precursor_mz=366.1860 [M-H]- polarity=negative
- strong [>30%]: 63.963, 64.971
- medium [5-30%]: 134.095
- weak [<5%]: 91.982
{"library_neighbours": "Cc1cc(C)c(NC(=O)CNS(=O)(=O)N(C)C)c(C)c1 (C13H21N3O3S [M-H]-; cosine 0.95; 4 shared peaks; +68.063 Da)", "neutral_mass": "367.1930", "formula": "C18H29N3O3S", "fragments": "64.971 HO2S-, 63.963 O2S-", "groups": "amide; sulfonamide; benzene ring", "smiles": "Cc1cc(C)c(NC(=O)CNS(=O)(=O)N(C)C2CCCCC2)c(C)c1", "instrument": "Bruker timsTOF Pro 2", "collision_energy": "60 eV", "ccs": "196.0"}
